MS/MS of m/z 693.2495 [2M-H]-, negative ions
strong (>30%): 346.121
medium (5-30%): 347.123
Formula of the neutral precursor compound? C17H18FN3O4
Equivalents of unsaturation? 10
Instrument: Bruker timsTOF Pro 2
Collision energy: 20 eV
Collision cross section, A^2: 252.9
